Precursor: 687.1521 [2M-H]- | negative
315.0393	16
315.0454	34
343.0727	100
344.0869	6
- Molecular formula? C15H15F3N2O2S
- Instrument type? Bruker timsTOF Pro 2
- Energy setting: 20/40/60 eV combined
- CCS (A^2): 243.3
